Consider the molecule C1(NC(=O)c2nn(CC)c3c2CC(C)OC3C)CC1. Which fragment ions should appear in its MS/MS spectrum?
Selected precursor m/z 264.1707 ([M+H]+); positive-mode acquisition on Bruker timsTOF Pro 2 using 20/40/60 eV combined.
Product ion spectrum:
-----
	peak 77.0394 / 2
	peak 135.0565 / 27 [C7H7N2O+]
	peak 163.0878 / 31 [C9H11N2O+]
	peak 207.1142 / 100 [C11H15N2O2+]
-----
CCS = 163.2
